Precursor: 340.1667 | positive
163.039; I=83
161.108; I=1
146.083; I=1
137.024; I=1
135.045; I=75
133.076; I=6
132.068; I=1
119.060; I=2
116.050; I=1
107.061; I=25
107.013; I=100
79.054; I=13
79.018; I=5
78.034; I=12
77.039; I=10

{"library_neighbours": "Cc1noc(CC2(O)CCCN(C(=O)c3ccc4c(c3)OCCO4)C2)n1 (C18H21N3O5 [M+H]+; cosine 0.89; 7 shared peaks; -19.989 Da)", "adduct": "[M+H]+", "neutral_mass": "339.1583", "formula": "C19H21N3O3", "fragments": "163.039 C9H7O3+; 135.045 C8H7O2+; 107.013 C6H3O2+", "diagnostic_ions": "77.039 = phenyl", "smiles": "O=C(NC1CCN(c2ccccn2)CC1)c1ccc2c(c1)OCCO2", "instrument": "Bruker timsTOF Pro 2", "collision_energy": "60 eV", "ccs": "183.6"}
